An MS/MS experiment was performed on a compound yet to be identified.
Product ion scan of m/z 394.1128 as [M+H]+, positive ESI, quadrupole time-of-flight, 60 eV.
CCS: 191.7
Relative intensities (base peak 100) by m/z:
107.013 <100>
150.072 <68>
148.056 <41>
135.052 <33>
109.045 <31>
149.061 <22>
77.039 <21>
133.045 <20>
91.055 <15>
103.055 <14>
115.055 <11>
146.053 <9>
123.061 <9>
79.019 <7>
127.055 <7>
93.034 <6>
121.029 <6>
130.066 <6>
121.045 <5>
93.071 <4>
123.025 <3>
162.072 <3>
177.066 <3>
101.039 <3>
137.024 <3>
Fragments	150.072 C9H9FN+; 148.056 C9H7FN+; 146.053 C10H7F+; 133.045 C9H6F+; 127.055 C7H8FO+; 123.061 C8H8F+; 109.045 C7H6F+; 107.013 C6H3O2+
Formula	C19H20FNO5S
Groups	sulfonamide; benzene ring; morpholine; aryl fluoride
Name	4-(3,4-dihydro-2H-1,5-benzodioxepine-7-sulfonyl)-2-(4-fluorophenyl)morpholine
Smiles	O=S(=O)(c1ccc2c(c1)OCCCO2)N1CCOC(c2ccc(F)cc2)C1
